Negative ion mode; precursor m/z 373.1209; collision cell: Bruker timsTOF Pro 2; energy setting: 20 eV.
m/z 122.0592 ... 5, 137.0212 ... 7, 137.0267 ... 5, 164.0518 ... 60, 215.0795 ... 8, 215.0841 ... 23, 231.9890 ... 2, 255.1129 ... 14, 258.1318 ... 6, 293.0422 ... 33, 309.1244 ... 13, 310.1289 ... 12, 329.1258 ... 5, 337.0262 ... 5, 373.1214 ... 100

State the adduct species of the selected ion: [M-H]-. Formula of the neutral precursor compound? C19H19FN2O5. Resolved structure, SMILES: Cc1oc(CNC(=O)CCN2C(=O)CCc3cc(F)ccc32)cc1C(=O)O.
